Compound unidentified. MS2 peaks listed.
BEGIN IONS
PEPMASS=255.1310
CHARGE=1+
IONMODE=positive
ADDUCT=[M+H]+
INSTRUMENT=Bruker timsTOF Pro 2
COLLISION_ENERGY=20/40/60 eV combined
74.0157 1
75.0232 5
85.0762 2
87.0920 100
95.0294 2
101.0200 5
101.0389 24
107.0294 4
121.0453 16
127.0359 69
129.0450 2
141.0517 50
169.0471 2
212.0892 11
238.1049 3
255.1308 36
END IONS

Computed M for [M+H]+: 255.1310 - 1.0073 = 254.1237
There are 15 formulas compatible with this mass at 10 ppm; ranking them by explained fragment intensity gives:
C13H16F2N2O +2.6 ppm, 99%
C6H13F3N8 +8.6 ppm, 92%
C7H18N4O6 +4.3 ppm, 62%
C16H15FN2 +7.1 ppm, 53%
C13H19FN2S -6.2 ppm, 52%
The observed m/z 212.0892 matches C11H12F2NO+, which is contained in C13H16F2N2O and absent from C6H13F3N8.
Best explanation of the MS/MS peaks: C13H16F2N2O (+2.6 ppm, RDBE 6).
Annotated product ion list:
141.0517 C8H7F2+, loss of C5H10N2O
127.0359 C7H5F2+, loss of C6H12N2O
121.0453 C8H6F+, loss of C5H11FN2O
101.0389 C8H5+, loss of C5H12F2N2O
87.0920 C4H11N2+, loss of C9H6F2O
Fragment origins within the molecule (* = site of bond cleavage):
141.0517 *CCc1ccc(F)cc1F
127.0359 *Cc1ccc(F)cc1F
87.0920 *N1CCNCC1
Result: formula C13H16F2N2O, SMILES O=C(CCc1ccc(F)cc1F)N1CCNCC1
